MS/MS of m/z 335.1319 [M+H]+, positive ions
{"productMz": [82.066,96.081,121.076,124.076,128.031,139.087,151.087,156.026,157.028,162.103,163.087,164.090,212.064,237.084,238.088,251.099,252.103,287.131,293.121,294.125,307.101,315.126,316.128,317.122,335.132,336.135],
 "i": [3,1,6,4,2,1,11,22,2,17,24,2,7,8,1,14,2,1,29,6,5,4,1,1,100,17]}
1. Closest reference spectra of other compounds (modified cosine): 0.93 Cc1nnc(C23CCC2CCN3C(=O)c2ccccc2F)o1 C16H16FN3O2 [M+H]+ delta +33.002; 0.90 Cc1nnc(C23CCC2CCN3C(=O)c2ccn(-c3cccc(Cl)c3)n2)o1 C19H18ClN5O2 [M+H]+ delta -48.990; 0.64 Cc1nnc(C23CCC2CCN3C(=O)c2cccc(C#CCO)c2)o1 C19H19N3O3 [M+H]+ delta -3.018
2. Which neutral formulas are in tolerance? C16H16F2N4O2 (+1.5 ppm), C18H22O4S (+2.2 ppm), C11H17ClF2N8 (+4.0 ppm), C13H20F2N4O2S (-8.6 ppm); 68 CHNOPSFCl formulas within 10 ppm
3. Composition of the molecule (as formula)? C16H16F2N4O2
4. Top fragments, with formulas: 293.121 C14H15F2N4O+; 251.099 C13H13F2N2O+; 162.103 C9H12N3+; 156.026 C7H4F2NO+; 151.087 C8H11N2O+
5. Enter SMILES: Cc1nnc(C23CCC2CCN3C(=O)c2ccc(C(F)F)nc2)o1
6. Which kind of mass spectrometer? Bruker timsTOF Pro 2
7. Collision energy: 20 eV
8. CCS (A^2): 179.6
